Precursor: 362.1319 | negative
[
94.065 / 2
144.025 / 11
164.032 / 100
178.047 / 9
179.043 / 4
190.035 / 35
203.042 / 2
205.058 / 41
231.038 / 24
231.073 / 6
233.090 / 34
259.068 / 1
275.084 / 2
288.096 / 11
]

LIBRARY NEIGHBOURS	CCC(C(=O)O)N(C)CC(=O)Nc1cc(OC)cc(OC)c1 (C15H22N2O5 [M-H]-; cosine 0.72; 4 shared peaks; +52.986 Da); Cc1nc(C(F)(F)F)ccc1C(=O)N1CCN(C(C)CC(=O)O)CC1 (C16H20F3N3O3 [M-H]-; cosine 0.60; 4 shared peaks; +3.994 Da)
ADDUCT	[M+HCOO]-
CANDIDATE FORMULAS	C17H17F2N3O (-0.9 ppm), C13H26Cl2FNO2 (+3.9 ppm), C10H24ClN3O6 (-5.3 ppm), C11H24FNO6S (+9.0 ppm), C11H20ClN7O2 (-9.5 ppm); 41 CHNOPSFCl formulas within 10 ppm
FORMULA	C17H17F2N3O
FRAGMENTS	288.096 C15H12F2N3O-; 233.090 C13H11F2N2-; 231.038 C12H5F2N2O-; 205.058 C11H7F2N2-; 190.035 C10H4F2N2-; 178.047 C10H6F2N-; 164.032 C9H4F2N-; 144.025 C9H3FN-
SMILES	O=C(NC1CC1)C1CCCN1c1ccnc2c(F)cc(F)cc12
NAME	N-cyclopropyl-1-(6,8-difluoroquinolin-4-yl)pyrrolidine-2-carboxamide
INSTRUMENT	Bruker timsTOF Pro 2
COLLISION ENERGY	40 eV
CCS	183.2
